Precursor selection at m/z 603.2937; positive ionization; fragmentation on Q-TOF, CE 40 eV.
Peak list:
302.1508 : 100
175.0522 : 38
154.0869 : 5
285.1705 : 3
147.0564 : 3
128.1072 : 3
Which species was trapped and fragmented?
[2M+H]+
What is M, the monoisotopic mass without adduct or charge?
301.1426
Precursor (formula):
C32H39N6O6+
Annotate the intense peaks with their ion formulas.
302.1508 C16H20N3O3+, 175.0522 C9H7N2O2+, 154.0869 C8H12NO2+
Can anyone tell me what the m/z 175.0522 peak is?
C9H7N2O2+
Identify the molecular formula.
C16H19N3O3
Index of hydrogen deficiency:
9
Structural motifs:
amide; benzene ring; morpholine; imidazole
Resolved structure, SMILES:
Cn1c(=O)[nH]c2ccc(C(=O)N3CCOC4CCCC43)cc21
